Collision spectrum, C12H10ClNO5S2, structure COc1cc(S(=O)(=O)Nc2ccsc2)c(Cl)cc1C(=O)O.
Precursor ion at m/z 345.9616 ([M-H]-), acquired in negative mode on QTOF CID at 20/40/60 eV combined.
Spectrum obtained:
strong (>30%): 187.009 210.999 282.000 345.961
medium (5-30%): 98.007 158.007 159.015 175.022 180.988 186.002 190.006 194.967 195.975 222.983 230.989 238.010 250.972 254.988 266.976 294.961
